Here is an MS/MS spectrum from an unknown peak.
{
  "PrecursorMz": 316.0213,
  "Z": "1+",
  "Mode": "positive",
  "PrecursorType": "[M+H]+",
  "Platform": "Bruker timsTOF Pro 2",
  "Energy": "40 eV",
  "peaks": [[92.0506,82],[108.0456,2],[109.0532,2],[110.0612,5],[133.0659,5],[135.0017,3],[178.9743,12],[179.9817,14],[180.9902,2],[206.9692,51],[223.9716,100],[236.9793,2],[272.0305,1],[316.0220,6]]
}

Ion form [M+H]+; neutral M computed as 316.0213 - 1.0073 = 315.0140.
Taking C14H9N3O2S2 from the 76 candidates at 10 ppm (+1.3 ppm error, RDBE 12).
Explaining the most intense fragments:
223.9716 C8H4N2O2S2+, loss of C6H6N
206.9692 C8H3N2OS2+, loss of C6H7NO
179.9817 C7H4N2S2+, loss of C7H6NO2
178.9743 C7H3N2S2+, loss of C7H7NO2
110.0612 C6H8NO+, loss of C8H2N2OS2
92.0506 C6H6N+, loss of C8H4N2O2S2
Fragments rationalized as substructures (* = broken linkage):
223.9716 *OC(=O)c1cc2c(nc3sccn32)s1
206.9692 *C(=O)c1cc2c(nc3sccn32)s1
179.9817 *c1cc2c(nc3sccn32)s1
178.9743 *c1cc2c(nc3sccn32)s1
All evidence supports C14H9N3O2S2 with the connectivity O=C(OCc1cccnc1)c1cc2c(nc3sccn32)s1.
